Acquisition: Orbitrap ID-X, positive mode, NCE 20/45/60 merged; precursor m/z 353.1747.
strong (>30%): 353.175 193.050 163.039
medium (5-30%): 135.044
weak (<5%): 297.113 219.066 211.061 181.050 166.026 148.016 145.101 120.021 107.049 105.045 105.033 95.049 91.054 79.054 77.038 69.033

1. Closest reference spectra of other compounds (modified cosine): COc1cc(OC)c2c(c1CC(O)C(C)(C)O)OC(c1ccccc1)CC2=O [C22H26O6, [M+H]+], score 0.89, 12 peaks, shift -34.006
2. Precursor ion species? [M+H]+
3. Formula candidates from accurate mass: C22H24O4 (-0.1 ppm), C15H21F5N4 (-3.4 ppm), C16H33O2PS2 (+4.2 ppm); 28 CHNOPSFCl formulas within 5 ppm
4. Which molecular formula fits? C22H24O4
5. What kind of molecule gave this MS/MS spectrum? Flavans
6. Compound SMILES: C(C)(C)=CCc1c(OC)cc(OC)c2c1OC(c1ccccc1)CC2=O
7. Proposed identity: candidone
8. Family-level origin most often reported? Fabaceae
